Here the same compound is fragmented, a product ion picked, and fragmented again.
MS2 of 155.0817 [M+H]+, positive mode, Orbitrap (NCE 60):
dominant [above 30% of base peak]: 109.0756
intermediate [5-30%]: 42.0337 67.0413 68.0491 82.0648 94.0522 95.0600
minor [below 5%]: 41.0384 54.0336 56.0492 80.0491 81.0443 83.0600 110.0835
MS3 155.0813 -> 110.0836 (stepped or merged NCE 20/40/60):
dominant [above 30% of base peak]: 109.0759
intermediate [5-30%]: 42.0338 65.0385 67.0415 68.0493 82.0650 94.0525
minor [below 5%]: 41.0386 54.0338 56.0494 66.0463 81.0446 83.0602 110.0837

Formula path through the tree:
C7H11N2O2+ -(CHO2)-> C6H10N2+
Provide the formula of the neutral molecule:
C7H10N2O2
Proposed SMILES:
CC(C(=O)O)c1ccnn1C
